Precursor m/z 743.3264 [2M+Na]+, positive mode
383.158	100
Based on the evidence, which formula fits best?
C19H24N2O5
Fragment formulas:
383.158 C19H24N2NaO5+
Note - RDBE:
9
Which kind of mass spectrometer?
Bruker timsTOF Pro 2
Collision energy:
60 eV
Collision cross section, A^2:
261.8
